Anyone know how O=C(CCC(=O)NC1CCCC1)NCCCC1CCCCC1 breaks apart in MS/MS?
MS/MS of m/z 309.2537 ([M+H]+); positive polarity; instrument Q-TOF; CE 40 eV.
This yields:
69.0701, 15 C5H9+; 72.0446, 15 C3H6NO+; 82.0289, 5 C4H4NO+; 83.0857, 17 C6H11+; 100.0396, 100 C4H6NO2+; 168.1025, 17 C9H14NO2+; 196.1704, 2 C12H22NO+; 224.1655, 29 C13H22NO2+
Collision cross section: 193.6
